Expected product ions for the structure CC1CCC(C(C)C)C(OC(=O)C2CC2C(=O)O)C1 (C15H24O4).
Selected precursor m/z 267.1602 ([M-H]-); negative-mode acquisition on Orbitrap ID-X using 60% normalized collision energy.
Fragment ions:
# MZ | norm. int. | Ion
67.0183 | 1.000 | C4H3O-
153.1276 | 0.223 | C10H17O-
85.0289 | 0.128 | C4H5O2-
137.0963 | 0.048 | C9H13O-
151.1120 | 0.043 | C10H15O-
41.0028 | 0.041 | C2HO-
155.1435 | 0.026 | C10H19O-
111.0809 | 0.025 | C7H11O-
